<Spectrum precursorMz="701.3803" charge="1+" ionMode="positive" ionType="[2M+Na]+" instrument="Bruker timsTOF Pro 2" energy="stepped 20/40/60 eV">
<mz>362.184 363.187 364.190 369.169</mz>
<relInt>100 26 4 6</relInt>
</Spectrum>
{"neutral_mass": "339.1947", "formula": "C20H25N3O2", "fragments": "362.184 C20H25N3NaO2+", "rdbe": "10"}
